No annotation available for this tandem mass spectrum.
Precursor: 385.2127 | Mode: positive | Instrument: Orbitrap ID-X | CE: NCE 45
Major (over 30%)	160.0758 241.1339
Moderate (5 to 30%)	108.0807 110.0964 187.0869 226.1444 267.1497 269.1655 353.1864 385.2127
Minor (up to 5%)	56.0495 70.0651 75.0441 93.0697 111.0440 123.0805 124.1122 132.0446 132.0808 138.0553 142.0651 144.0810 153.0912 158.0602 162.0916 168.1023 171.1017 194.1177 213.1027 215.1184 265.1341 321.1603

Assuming [M+H]+, subtracting the adduct gives 385.2127 - 1.0073 = 384.2054 Da for the neutral.
Formula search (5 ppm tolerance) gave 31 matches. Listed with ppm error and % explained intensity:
C13H30FN6O4P +1.1 ppm, 71%
C22H28N2O4 +1.3 ppm, 99%
C12H26F2N8O4 +2.4 ppm, 71%
The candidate C22H28N2O4 wins on explained fragment intensity; error +1.3 ppm, RDBE 10.
With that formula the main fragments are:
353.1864 C21H25N2O3+, loss of methanol (CH4O)
241.1339 C15H17N2O+, loss of C7H12O3
187.0869 C11H11N2O+, loss of C11H18O3
160.0758 C10H10NO+, loss of C12H19NO3
110.0964 C7H12N+, loss of C15H17NO4
Annotation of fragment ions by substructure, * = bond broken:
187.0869 *C1N(*)CCC12C(=O)Nc1ccccc12
160.0758 *CCC1(*)C(=O)Nc2ccccc21
Match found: C22H28N2O4 / CCC1CN2CCC3(C(=O)Nc4ccccc43)C2CC1C(=COC)C(=O)OC
